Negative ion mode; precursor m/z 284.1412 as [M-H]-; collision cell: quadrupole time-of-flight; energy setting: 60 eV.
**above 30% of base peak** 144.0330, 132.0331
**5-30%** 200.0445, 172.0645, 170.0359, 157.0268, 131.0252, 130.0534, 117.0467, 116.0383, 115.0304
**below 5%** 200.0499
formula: C16H19N3O2
smiles: C=C(CC)CNC(=O)c1ccc2[nH]c(=O)n(C3CC3)c2c1
